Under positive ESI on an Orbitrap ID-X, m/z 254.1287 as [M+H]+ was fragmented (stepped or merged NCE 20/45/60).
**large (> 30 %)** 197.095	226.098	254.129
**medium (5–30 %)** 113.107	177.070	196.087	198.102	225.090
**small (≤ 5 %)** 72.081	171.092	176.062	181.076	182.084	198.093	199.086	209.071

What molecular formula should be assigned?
C15H15N3O
Connectivity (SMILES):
CCOc1ccc2nc3cc(N)ccc3c(N)c2c1
Name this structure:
Ethacridine
